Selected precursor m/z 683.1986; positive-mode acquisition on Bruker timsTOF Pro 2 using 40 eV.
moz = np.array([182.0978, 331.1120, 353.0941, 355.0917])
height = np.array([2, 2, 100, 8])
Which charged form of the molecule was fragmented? [2M+Na]+
Neutral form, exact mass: 330.1038
Assigned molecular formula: C17H18N2O3S
Best-matching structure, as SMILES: CC(NS(C)(=O)=O)C(=O)Nc1ccc2c(c1)Cc1ccccc1-2
